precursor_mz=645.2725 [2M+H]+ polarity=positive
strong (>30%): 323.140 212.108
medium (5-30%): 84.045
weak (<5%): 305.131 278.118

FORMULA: C19H18N2O3
FRAGMENTS: 323.140 C19H19N2O3+, 212.108 C14H14NO+, 84.045 C4H6NO+
GROUPS: amide; lactam; benzene ring
SMILES: O=C1CCC(C(=O)Nc2cccc(-c3ccc4c(c3)CCO4)c2)N1
INSTRUMENT: Bruker timsTOF Pro 2
COLLISION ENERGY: 40 eV
CCS: 247.9
